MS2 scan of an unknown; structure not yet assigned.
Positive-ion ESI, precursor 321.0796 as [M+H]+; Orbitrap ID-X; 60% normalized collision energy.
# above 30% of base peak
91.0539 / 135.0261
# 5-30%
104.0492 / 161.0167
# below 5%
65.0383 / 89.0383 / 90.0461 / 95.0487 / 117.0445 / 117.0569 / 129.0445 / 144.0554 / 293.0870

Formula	C17H12N4OS
Smiles	O=c1c(-c2ccccc2)nnc2sc(Cc3ccccc3)nn12
